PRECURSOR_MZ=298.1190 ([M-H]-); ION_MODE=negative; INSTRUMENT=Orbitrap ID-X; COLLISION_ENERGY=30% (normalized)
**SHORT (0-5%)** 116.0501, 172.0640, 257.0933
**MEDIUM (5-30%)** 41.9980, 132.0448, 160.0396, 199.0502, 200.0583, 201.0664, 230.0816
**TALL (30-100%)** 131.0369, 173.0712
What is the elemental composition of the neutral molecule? C16H17N3O3
Are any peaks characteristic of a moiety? 41.9980 = cyanate
Moieties: amide, lactam, benzene ring
Structure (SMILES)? Cc1noc(-c2ccccc2)c1NC(=O)C1CCNC(=O)C1
